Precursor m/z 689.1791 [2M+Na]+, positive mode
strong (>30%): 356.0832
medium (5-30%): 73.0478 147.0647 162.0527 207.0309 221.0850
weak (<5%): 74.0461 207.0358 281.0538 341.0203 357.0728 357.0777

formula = C16H16FN3O2S
fragments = 162.0527 C7H9NNaO2+
smiles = CN1CCC(C(=O)Nc2ncc(-c3cccc(F)c3)s2)CC1=O
instrument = Bruker timsTOF Pro 2
collision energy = 60 eV
ccs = 240.3
